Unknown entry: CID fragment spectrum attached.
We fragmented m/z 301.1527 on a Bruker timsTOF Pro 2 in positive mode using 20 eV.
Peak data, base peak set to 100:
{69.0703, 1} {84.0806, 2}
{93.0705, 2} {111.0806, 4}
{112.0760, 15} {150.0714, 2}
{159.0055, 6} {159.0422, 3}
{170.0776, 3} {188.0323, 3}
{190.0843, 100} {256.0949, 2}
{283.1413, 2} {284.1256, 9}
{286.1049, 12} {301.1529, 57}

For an [M+H]+ ion, the uncharged species has mass 301.1527 - 1.0073 = 300.1454 Da.
We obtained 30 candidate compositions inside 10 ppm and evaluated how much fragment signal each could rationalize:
C10H25N2O6P +1.3 ppm, 77%
C15H19F3N2O +1.6 ppm, 92%
C13H16N8O +2.4 ppm, 86%
C12H20N4O5 +6.8 ppm, 78%
Peak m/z 150.0714 is consistent with C9H9FN+, a subformula of C15H19F3N2O but not of C13H16N8O.
We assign C15H19F3N2O, which fits the MS/MS peaks best (+1.6 ppm; RDBE = 6).
Sub-formulas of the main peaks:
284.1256 C15H17F3NO+, loss of ammonia (H3N)
190.0843 C9H11F3N+, loss of C6H9NO
159.0422 C8H6F3+, loss of C7H14N2O
112.0760 C6H10NO+, loss of C9H10F3N
111.0806 C7H11O+, loss of C8H9F3N2
Suggested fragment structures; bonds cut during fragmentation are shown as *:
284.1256 *C1CCCC1C(=O)N(C)Cc1ccccc1C(F)(F)F
190.0843 *N(C)Cc1ccccc1C(F)(F)F
159.0422 *Cc1ccccc1C(F)(F)F
112.0760 *C(=O)C1CCCC1N
Conclusion: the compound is CN(Cc1ccccc1C(F)(F)F)C(=O)C1CCCC1N, formula C15H19F3N2O.
